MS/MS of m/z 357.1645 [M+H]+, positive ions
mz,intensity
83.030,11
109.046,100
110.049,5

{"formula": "C17H25FN2O3S", "fragments": "109.046 C7H6F+", "groups": "tertiary amine; sulfonamide; benzene ring; piperidine; aryl fluoride", "smiles": "O=S(=O)(CC1CCCO1)NC1CCN(Cc2ccc(F)cc2)CC1", "name": "N-{1-[(4-fluorophenyl)methyl]piperidin-4-yl}-1-(oxolan-2-yl)methanesulfonamide", "instrument": "Bruker timsTOF Pro 2", "collision_energy": "60 eV", "ccs": "188.2"}
